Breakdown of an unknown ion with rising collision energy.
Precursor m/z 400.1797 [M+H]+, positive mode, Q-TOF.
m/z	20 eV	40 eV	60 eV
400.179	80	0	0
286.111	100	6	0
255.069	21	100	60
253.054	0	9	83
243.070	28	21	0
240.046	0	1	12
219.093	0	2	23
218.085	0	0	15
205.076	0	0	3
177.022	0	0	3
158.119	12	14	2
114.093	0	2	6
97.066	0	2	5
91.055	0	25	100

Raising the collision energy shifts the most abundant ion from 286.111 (C16H17ClN3+) to 91.055 (C7H7+).
FRAGMENTS	286.111 C16H17ClN3+; 255.069 C15H12ClN2+; 253.054 C15H10ClN2+; 243.070 C14H12ClN2+; 158.119 C8H16NO2+; 91.055 C7H7+
FORMULA	C22H26ClN3O2
SMILES	CN(Cc1nc2cc(Cl)ccc2n1Cc1ccccc1)C1(CO)CCOCC1
NAME	(4-{[(1-benzyl-5-chloro-1H-1,3-benzodiazol-2-yl)methyl](methyl)amino}oxan-4-yl)methanol
